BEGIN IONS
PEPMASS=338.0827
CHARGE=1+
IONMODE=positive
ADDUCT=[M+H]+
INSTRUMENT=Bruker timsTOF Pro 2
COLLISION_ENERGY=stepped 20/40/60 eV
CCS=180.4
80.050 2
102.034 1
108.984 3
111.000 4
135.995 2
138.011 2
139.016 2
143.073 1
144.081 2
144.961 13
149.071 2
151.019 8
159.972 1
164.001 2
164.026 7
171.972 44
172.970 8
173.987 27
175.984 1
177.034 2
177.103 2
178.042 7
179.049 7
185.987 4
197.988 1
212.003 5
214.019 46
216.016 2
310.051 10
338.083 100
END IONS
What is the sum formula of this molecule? C16H17Cl2N3O. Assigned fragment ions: 310.051 C14H14Cl2N3O+; 214.019 C10H10Cl2N+; 212.003 C10H8Cl2N+; 178.042 C10H9ClN+; 173.987 C7H6Cl2N+; 171.972 C7H4Cl2N+; 164.026 C9H7ClN+; 144.961 C6H3Cl2+. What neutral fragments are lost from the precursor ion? C2H4 (ethylene) to 310.051. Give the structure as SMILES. N#CC1(C(=O)NC2CCN(c3ccc(Cl)cc3Cl)C2)CCC1.
